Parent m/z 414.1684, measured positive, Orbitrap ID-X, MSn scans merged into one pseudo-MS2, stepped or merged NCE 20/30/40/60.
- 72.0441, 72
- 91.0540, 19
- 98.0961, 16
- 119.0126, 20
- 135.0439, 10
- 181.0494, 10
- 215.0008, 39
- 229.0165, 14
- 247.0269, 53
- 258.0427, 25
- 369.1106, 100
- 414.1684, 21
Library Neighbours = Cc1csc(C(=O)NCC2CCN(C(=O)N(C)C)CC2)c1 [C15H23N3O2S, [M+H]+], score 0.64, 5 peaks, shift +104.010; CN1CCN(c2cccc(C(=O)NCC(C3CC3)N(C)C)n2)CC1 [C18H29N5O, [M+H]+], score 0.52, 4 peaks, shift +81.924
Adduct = [M+H]+
Candidate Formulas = C18H27N3O6S (-2.3 ppm), C10H26ClF2N7O6 (+2.4 ppm), C18H25ClFN5O3 (-4.5 ppm); 63 CHNOPSFCl formulas within 5 ppm
Formula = C18H27N3O6S
Fragments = 369.1106 C16H21N2O6S+; 258.0427 C10H12NO5S+; 215.0008 C8H7O5S+; 119.0126 C7H3O2+; 72.0441 C3H6NO+
Smiles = COC(=O)c1ccc(OC)c(S(=O)(=O)NCC2CCN(C(=O)N(C)C)CC2)c1
